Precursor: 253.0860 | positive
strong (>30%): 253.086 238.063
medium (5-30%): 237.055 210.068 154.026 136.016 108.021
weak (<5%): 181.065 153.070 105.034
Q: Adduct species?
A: [M+H]+
Q: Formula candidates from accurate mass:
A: C16H12O3 (+0.3 ppm), C14H14F2S (+1.2 ppm), C9H18ClN2O2P (-2.9 ppm), C13H13FO4 (-4.2 ppm); 14 CHNOPSFCl formulas within 5 ppm
Q: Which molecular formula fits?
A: C16H12O3
Q: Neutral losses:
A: CH3 (a methyl radical) to 238.063
Q: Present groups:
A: methoxy; benzene ring
Q: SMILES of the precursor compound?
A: O=c1cc(-c2ccccc2)oc2cccc(OC)c12
Q: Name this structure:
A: 5-Methoxyflavone
Q: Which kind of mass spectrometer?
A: Orbitrap ID-X
Q: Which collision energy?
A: merged NCE 20/45/60
